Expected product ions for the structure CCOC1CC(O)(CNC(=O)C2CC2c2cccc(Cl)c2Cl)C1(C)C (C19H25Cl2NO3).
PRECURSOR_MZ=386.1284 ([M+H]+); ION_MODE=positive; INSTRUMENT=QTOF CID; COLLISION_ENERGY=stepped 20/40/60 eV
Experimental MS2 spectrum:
68.050/3.5
77.039/4.1
91.055/3.6
93.070/11.9
95.073/4.5
95.086/3.4
110.097/60.5
111.081/13.4
115.055/16.2
139.112/8.3
149.015/6.4
150.023/5.8
156.139/5.4
178.018/100.0
212.987/22.1
230.014/10.9
268.029/7.4
322.076/16.4
368.118/5.0
386.129/5.7
